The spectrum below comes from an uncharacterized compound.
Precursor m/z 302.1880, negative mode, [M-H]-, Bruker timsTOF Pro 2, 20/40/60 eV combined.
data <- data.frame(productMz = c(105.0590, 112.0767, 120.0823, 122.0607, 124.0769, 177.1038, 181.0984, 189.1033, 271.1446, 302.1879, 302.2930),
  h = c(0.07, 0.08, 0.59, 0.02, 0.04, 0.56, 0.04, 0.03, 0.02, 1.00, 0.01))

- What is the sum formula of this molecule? C17H25N3O2
- Give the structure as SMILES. CCc1cccc(NC(=O)CN2CCCC(C(=O)NC)C2)c1
